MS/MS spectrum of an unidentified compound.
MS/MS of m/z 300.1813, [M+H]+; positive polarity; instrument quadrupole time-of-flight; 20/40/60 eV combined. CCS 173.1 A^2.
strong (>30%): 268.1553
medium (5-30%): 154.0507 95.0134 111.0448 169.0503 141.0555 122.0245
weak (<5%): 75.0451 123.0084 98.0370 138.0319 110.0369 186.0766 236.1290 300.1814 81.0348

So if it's [M+H]+, the molecule itself is 300.1813 - 1.0073 = 299.1740 Da.
10 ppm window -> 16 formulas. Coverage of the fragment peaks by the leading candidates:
C15H25NO5 +2.5 ppm, 91%
C13H27F2NO2S +3.2 ppm, 76%
C9H26N5O4P +6.0 ppm, 57%
C8H22FN7O4 +7.7 ppm, 57%
C15H25NO5 explains the most fragment signal, so it is taken as the formula (+2.5 ppm, 4 rings plus double bonds).
Subformula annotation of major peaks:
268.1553 C14H22NO4+, loss of methanol (CH4O)
169.0503 C8H9O4+, loss of C7H17NO
154.0507 C7H8NO3+, loss of C8H18O2
141.0555 C7H9O3+, loss of C8H17NO2
123.0084 C6H3O3+, loss of C9H23NO2
122.0245 C6H4NO2+, loss of C9H22O3
111.0448 C6H7O2+, loss of C9H19NO3
95.0134 C5H3O2+, loss of C10H23NO3
75.0451 C3H7O2+, loss of C12H19NO3
Confirmed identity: 5-(dimethoxymethyl)-N-(1-hydroxy-4,4-dimethylpentan-2-yl)furan-2-carboxamide, C15H25NO5, COC(OC)c1ccc(C(=O)NC(CO)CC(C)(C)C)o1
